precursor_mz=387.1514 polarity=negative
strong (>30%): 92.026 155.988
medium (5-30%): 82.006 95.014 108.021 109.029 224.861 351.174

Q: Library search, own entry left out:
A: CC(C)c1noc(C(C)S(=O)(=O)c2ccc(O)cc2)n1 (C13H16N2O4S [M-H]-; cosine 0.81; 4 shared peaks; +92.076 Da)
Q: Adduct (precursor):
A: [M+Cl]-
Q: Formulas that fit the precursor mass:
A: C18H28N2O3S (-0.2 ppm), C16H22F2N6O (-0.9 ppm), C18H25F5O (-1.6 ppm), C15H26F2N2O5 (+2.9 ppm), C11H25FN8O2S (+4.2 ppm); 25 CHNOPSFCl formulas within 5 ppm
Q: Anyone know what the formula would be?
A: C18H28N2O3S
Q: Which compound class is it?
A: Benzene and substituted derivatives / Benzenesulfonamides
Q: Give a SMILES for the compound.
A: CC1CCN(CCC2CCCN2S(=O)(=O)c2cccc(O)c2)CC1
Q: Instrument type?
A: Orbitrap ID-X
Q: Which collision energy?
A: NCE 60%
